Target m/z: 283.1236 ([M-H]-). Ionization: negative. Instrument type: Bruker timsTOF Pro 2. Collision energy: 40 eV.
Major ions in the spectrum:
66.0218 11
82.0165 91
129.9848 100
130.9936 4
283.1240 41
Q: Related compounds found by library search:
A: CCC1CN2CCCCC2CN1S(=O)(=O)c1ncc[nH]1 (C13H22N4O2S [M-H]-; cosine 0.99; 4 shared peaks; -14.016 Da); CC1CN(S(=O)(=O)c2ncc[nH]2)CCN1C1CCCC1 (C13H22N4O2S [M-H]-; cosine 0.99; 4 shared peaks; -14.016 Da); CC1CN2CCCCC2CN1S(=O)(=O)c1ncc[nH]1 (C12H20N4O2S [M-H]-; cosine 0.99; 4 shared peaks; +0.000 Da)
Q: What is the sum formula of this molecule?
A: C12H20N4O2S
Q: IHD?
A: 5
Q: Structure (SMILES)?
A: CCC1CN2CCCC2CN1S(=O)(=O)c1ncc[nH]1
Q: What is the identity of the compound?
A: 2-({3-ethyl-octahydropyrrolo[1,2-a]pyrazin-2-yl}sulfonyl)-1H-imidazole
